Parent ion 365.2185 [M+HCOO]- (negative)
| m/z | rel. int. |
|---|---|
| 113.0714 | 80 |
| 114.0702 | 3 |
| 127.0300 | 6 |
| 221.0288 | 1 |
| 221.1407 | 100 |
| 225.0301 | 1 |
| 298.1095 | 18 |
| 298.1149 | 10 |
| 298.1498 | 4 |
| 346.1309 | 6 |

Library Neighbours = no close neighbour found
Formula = C17H28N4O2
Fragments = 221.1407 C11H17N4O-, 113.0714 C5H9N2O-
Smiles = Cc1c(CNC(=O)C2CCCN2C(=O)CC(C)(C)C)cnn1C
Instrument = Bruker timsTOF Pro 2
Collision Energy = 40 eV
Ccs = 188.8
